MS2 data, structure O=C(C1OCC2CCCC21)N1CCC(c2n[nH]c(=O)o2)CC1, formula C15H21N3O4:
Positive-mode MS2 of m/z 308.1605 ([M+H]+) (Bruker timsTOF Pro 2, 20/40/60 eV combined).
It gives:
(67.0544, 7) C5H7+|(77.0388, 26) C6H5+|(81.0701, 5) C6H9+|(91.0545, 24) C7H7+|(93.0702, 54) C7H9+|(111.0807, 77) C7H11O+|(170.0927, 8) C7H12N3O2+|(308.1607, 100) C15H22N3O4+
Ion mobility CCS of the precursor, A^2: 173.1
